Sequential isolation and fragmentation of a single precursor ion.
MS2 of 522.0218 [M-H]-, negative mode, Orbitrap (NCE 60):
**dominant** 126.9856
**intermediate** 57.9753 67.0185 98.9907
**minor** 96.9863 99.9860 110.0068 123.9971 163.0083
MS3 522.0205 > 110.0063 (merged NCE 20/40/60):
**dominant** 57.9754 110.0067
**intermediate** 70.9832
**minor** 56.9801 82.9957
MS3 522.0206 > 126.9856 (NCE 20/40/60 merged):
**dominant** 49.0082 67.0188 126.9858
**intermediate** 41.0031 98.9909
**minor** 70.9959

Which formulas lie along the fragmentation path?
C19H16N5O7S3- -(C14H12N4O7S2)-> C5H4NS-
C19H16N5O7S3- -(C14H13N5O5S2)-> C5H3O2S-
Composition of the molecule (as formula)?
C19H17N5O7S3
Name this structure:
Ceftiofur
Molecular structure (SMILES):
CON=C(C(=O)NC1C(=O)N2C(C(=O)O)=C(CSC(=O)c3ccco3)CSC12)c1csc(N)n1
